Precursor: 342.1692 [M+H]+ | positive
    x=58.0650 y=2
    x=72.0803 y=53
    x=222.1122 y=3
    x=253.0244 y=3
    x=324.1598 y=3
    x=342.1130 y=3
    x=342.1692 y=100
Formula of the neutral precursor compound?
C20H23NO4
Annotate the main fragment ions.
72.0803 C4H10N+
Any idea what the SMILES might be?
CC1CN(CCOc2cccc(C(=O)O)c2)CC(c2ccccc2)O1
Which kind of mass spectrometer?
Orbitrap ID-X
CE:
20% (normalized)
